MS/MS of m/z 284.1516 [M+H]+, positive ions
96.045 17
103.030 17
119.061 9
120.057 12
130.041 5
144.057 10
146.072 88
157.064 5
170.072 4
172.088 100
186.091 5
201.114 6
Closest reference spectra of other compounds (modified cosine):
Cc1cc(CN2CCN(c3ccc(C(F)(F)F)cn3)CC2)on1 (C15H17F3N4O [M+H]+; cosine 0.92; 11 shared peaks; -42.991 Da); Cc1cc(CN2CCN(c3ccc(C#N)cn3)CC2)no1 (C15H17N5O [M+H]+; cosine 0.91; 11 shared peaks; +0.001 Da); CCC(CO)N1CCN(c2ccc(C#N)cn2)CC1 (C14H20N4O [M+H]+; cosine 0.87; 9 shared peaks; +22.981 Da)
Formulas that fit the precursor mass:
C14H22ClN3O (-2.9 ppm), C15H17N5O (+3.6 ppm), C11H25NO5S (-3.6 ppm), C11H23ClFN3O2 (-6.9 ppm), C10H17F4N5 (+8.2 ppm); 18 CHNOPSFCl formulas within 10 ppm
Suggest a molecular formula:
C15H17N5O
What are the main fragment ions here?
172.088 C10H10N3+; 146.072 C8H8N3+; 120.057 C6H6N3+; 103.030 C6H3N2+; 96.045 C5H6NO+
Structural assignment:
Cc1cc(CN2CCN(c3ccc(C#N)cn3)CC2)on1
Instrument:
Bruker timsTOF Pro 2
Collision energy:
40 eV
